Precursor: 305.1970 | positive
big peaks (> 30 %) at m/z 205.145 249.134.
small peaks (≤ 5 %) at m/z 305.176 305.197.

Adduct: [M+H]+
Formula: C16H24N4O2
Precursor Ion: C16H25N4O2+
Smiles: Cc1cc(N2CC3CN(C(=O)OC(C)(C)C)CC3C2)ncn1
Instrument: Orbitrap ID-X
Collision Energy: NCE 30%
